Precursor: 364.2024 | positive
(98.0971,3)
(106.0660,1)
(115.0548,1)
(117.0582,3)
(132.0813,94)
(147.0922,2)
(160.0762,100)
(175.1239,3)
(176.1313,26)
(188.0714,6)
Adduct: [M+H]+. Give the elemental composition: C22H25N3O2. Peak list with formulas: 188.0714 C11H10NO2+; 176.1313 C11H16N2+; 160.0762 C10H10NO+; 132.0813 C9H10N+; 117.0582 C8H7N+. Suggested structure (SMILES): O=C1CCc2ccccc2N1CC(=O)N1CCCCCC1c1ccncc1. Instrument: Bruker timsTOF Pro 2. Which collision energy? 40 eV. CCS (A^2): 190.9.
